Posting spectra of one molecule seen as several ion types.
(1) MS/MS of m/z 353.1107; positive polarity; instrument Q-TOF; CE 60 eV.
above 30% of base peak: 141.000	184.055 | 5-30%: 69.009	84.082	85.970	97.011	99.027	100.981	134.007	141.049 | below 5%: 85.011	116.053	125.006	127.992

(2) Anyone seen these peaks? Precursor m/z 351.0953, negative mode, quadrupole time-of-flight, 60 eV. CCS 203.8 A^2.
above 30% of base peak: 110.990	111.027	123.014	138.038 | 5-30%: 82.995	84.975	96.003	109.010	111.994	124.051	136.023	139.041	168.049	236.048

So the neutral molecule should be 352.1034 from 353.1107 as [M+H]+, 352.1026 from 351.0953 as [M-H]-.
{"formula": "C15H20N4O2S2", "fragments": "from the [M-H]- precursor, 138.038 C7H8NS-; 136.023 C7H6NS-; 123.014 C6H5NS-; 111.027 C6H7S-; 110.990 C5H3OS-", "smiles": "CCCCc1nnc(NC(=O)N2CCOC(c3ccsc3)C2)s1", "name": "N-(5-butyl-1,3,4-thiadiazol-2-yl)-2-(thiophen-3-yl)morpholine-4-carboxamide"}
